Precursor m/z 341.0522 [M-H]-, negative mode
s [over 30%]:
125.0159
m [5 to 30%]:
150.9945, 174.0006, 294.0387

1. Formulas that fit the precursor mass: C18H15ClN2OS (+0.3 ppm), C13H18ClF2O4P (-1.3 ppm), C11H6F4N8O (-1.7 ppm), C10H19ClN4O3S2 (+2.2 ppm), C13H15ClF4N2S (+4.1 ppm); 58 CHNOPSFCl formulas within 5 ppm
2. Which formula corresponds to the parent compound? C18H15ClN2OS
3. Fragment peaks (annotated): 125.0159 C7H6Cl-
4. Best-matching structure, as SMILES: Cc1nc(-c2cccc(NC(=O)Cc3ccc(Cl)cc3)c2)cs1
5. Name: 2-(4-chlorophenyl)-N-[3-(2-methyl-1,3-thiazol-4-yl)phenyl]acetamide
6. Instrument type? Orbitrap ID-X
7. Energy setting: NCE 60%
